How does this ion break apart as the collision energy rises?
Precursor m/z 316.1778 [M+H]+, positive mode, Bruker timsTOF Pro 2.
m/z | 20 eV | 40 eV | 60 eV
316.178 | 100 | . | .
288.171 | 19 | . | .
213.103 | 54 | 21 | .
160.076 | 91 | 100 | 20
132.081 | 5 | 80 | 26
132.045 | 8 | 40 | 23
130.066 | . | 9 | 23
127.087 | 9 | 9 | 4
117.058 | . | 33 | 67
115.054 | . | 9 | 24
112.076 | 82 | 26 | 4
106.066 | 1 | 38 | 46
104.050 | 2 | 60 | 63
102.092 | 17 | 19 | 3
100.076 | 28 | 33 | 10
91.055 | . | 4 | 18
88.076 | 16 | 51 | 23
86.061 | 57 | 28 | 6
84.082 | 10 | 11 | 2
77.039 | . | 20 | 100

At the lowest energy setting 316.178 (C16H22N5O2+) is the base peak; at the highest, 77.039 (C6H5+) is.
Question: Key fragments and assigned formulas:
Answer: 160.076 C10H10NO+; 132.081 C9H10N+; 132.045 C8H6NO+; 130.066 C9H8N+; 117.058 C8H7N+; 115.054 C9H7+; 106.066 C7H8N+; 104.050 C7H6N+
Question: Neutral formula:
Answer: C16H21N5O2
Question: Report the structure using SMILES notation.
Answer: c1(N2CCC(n3cc(CN(C)CCO)nn3)C2=O)ccccc1
